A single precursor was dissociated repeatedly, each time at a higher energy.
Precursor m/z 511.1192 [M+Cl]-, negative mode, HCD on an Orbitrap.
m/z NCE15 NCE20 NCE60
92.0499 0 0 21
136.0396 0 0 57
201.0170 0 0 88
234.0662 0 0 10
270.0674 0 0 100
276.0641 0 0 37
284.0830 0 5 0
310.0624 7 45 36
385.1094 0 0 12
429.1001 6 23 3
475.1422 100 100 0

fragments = 475.1422 C25H20FN4O5-, 429.1001 C23H14FN4O4-, 92.0499 C6H6N-
formula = C25H21FN4O5
smiles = CCOC(=O)c1ccccc1NC(=O)Cn1c(=O)n(Cc2ccc(F)cc2)c(=O)c2ncccc21
